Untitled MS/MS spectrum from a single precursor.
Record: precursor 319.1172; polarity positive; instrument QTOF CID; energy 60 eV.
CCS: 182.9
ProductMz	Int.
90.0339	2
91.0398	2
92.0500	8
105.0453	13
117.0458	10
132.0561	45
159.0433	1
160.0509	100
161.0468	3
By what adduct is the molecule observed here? [M+Na]+. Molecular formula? C16H16N4O2. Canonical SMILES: O=C(Nc1nc2ccccc2n1C1CCCC1)c1ccon1.
